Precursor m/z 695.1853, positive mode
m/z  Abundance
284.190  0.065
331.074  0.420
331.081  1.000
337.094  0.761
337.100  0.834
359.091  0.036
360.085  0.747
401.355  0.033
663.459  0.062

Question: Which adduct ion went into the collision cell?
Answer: [2M+Na]+
Question: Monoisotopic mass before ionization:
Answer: 336.0966
Question: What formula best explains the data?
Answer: C16H20N2O2S2
Question: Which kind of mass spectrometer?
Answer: Bruker timsTOF Pro 2
Question: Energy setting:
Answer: 20 eV
Question: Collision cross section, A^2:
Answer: 271.7
